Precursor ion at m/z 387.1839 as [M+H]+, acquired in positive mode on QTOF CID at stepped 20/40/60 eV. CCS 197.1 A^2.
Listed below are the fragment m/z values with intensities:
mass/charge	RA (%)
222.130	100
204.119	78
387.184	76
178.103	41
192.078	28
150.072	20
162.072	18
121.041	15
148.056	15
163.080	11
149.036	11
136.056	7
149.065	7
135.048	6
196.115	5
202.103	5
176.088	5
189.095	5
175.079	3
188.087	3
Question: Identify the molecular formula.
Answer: C20H23FN4O3
Question: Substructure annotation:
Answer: amide; alcohol; aniline nitrogen; benzene ring; pyridine; piperidine; aryl fluoride
Question: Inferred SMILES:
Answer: CC(NC(=O)c1ccc(C(N)=O)cn1)c1cc(F)ccc1N1CCC(O)CC1
